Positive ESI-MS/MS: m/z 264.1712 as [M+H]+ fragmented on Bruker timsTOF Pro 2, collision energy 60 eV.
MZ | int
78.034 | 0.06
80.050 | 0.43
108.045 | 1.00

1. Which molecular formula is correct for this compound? C14H21N3O2
2. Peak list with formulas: 108.045 C6H6NO+, 80.050 C5H6N+, 78.034 C5H4N+
3. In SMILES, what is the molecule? Cn1cccc1C(=O)N1CCN(C2CCOC2)CC1
